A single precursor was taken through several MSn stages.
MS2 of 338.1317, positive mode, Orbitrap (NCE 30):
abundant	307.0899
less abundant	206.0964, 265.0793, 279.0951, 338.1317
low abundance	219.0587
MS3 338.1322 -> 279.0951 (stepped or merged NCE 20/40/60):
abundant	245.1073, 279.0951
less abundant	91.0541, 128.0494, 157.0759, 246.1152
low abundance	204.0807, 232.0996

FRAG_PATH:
C19H20N3OS+ -(C2H5NO)-> C17H15N2S+
Adduct: [M+H]+
Formula: C19H19N3OS
Smiles: CNC(=O)CSc1ncc(-c2ccccc2)n1-c1ccccc1C
